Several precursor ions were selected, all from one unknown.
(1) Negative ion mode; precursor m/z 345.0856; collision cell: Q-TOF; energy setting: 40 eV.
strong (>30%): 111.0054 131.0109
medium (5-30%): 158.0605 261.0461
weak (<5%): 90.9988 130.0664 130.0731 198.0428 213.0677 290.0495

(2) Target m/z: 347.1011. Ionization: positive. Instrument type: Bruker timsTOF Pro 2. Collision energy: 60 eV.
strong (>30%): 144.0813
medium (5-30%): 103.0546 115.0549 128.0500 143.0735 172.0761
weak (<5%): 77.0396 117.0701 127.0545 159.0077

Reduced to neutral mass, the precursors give 346.0929 from 345.0856 as [M-H]-; 346.0938 from 347.1011 as [M+H]+.
Formula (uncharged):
C18H13F3N2O2
Major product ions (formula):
from the [M-H]- precursor, 290.0495 C17H7FN2O2-, 213.0677 C12H9N2O2-, 158.0605 C10H8NO-, 131.0109 C6H2F3-, 111.0054 C6HF2-
Any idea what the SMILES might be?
Cn1c(=O)c(CNC(=O)c2ccc(F)c(F)c2F)cc2ccccc21
Exam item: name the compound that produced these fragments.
2,3,4-trifluoro-N-[(1-methyl-2-oxo-1,2-dihydroquinolin-3-yl)methyl]benzamide
